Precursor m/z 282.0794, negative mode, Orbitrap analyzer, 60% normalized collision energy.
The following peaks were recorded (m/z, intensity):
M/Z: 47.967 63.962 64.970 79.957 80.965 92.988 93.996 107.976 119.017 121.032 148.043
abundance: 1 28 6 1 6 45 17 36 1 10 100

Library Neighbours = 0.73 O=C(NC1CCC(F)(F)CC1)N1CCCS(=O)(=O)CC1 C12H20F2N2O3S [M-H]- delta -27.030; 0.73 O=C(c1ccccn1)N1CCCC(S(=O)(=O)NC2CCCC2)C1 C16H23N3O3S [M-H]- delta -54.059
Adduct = [M-H]-
Neutral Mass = 283.0878
Candidate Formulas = C14H10FN5O (-0.9 ppm), C11H19F2NOS2 (-3.3 ppm), C13H17NO4S (-4.1 ppm); 15 CHNOPSFCl formulas within 5 ppm
Formula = C13H17NO4S
Fragments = 148.043 C5H10NO2S-; 92.988 CH3NO2S-; 63.962 O2S-
Smiles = CN(Cc1ccc(C(=O)O)cc1)S(=O)(=O)CC1CC1
